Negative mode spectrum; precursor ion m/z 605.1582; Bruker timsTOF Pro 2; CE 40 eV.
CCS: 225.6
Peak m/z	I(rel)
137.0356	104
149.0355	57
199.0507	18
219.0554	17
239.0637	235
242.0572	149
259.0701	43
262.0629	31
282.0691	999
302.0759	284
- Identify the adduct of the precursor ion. [2M-H]-
- Deduce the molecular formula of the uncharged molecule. C12H12F3N3O3
- Total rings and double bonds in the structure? 7
- What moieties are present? amide; pyridine; pyrrolidine; trifluoromethyl
- Compound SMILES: FC(F)(F)C1CN(C(=O)c2cncc(O)c2)CC1C(N)=O
